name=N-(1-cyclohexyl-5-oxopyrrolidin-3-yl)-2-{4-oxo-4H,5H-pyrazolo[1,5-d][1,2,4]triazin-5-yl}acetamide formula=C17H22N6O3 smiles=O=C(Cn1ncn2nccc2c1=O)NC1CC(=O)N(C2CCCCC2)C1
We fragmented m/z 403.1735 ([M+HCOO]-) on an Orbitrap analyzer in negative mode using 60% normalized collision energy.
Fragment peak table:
strong (>30%): 44.998 122.035
medium (5-30%): 41.998 [CNO-] 67.030 [C3H3N2-] 95.025 [C4H3N2O-] 135.031 [C5H3N4O-]
weak (<5%): 110.035
